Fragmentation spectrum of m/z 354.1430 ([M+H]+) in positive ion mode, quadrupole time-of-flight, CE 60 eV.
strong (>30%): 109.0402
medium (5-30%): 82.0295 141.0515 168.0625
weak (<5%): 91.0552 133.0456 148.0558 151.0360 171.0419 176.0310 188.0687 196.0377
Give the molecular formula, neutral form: C17H18F3N3O2. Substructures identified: amide; benzene ring; morpholine; pyrazole; trifluoromethyl. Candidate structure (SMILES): Cc1[nH]ncc1C(=O)N1CC(c2cccc(C(F)(F)F)c2)OCC1C. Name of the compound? 5-methyl-4-(5-methyl-1H-pyrazole-4-carbonyl)-2-[3-(trifluoromethyl)phenyl]morpholine.
